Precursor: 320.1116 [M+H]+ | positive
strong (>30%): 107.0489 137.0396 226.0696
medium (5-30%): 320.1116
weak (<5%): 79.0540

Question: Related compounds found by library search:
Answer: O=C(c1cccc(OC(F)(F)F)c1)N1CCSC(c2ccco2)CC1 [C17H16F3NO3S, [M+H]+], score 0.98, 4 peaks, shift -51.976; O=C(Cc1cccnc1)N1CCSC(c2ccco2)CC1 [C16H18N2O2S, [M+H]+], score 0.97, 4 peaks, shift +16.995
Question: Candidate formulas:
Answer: C17H18FNO2S (+0.3 ppm), C9H20ClF2N5OS (-0.6 ppm), C10H18N5O5P (-0.7 ppm); 26 CHNOPSFCl formulas within 5 ppm
Question: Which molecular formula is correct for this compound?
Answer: C17H18FNO2S
Question: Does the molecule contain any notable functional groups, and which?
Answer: amide; thioether; benzene ring; furan; aryl fluoride
Question: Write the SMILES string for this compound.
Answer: Cc1ccc(C(=O)N2CCSC(c3ccco3)CC2)cc1F
Question: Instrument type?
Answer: Orbitrap ID-X
Question: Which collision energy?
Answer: NCE 15
